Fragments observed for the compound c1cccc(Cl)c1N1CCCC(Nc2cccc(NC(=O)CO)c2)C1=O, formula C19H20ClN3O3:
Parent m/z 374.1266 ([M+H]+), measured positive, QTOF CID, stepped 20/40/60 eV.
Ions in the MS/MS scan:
219.1136	100
180.0581	73
374.1276	33
173.1076	20
161.1076	15
144.0814	13
138.0111	12
130.0660	11
CCS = 187.4
